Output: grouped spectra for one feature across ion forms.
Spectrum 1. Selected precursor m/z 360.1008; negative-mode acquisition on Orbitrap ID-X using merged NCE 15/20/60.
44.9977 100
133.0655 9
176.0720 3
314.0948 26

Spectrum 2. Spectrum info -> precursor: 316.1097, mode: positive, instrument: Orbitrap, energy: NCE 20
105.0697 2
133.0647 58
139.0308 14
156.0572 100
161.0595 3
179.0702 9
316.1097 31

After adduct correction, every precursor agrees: 315.1026 from 360.1008 as [M+HCOO]-; 315.1024 from 316.1097 as [M+H]+.
- Which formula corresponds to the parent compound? C18H18ClNO2
- Determine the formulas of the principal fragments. from the [M+HCOO]- precursor, 314.0948 C18H17ClNO2-; 133.0655 C9H9O-
- What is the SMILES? O=C(NCCc1cccc(Cl)c1)C1COc2ccccc2C1
